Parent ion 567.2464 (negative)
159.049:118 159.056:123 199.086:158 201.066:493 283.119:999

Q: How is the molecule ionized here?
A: [2M-H]-
Q: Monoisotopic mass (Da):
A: 284.1273
Q: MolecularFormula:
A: C15H16N4O2
Q: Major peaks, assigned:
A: 283.119 C15H15N4O2-; 201.066 C11H9N2O2-; 199.086 C12H11N2O-
Q: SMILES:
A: CC(=O)N1CCc2cc(NC(=O)c3cc(C)n[nH]3)ccc21
Q: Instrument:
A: Bruker timsTOF Pro 2
Q: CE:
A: 60 eV
Q: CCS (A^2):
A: 246.6
